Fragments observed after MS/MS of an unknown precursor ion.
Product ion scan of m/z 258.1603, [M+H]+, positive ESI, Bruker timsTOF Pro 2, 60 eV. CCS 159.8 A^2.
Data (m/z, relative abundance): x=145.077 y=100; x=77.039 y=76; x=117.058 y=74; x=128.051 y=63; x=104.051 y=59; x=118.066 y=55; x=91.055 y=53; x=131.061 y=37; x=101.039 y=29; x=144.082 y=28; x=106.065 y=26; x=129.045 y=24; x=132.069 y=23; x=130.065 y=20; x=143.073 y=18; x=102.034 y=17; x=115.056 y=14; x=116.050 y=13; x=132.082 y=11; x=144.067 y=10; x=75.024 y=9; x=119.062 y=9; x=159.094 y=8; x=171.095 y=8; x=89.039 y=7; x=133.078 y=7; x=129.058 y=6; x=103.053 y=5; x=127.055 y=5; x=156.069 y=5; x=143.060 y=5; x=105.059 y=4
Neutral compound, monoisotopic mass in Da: 257.1528. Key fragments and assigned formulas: 145.077 C9H9N2+, 128.051 C9H6N+, 117.058 C8H7N+, 104.051 C7H6N+, 77.039 C6H5+. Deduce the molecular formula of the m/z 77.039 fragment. C6H5+. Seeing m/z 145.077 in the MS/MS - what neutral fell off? C6H11NO. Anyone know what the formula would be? C15H19N3O. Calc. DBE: 8. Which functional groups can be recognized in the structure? amide; aniline nitrogen; nitrile; benzene ring; piperazine. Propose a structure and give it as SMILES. CC(C)C(=O)N1CCN(c2ccccc2C#N)CC1.
